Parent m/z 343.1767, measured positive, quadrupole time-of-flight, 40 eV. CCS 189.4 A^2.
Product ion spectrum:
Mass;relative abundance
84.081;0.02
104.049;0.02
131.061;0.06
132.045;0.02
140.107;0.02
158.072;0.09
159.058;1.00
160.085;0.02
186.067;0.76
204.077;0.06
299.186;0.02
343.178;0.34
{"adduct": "[M+H]+", "formula": "C18H22N4O3", "groups": "carboxylic acid; amide; benzene ring; piperidine", "smiles": "Cc1cc(-n2cncn2)ccc1C(=O)N1CCCCC1CCC(=O)O"}
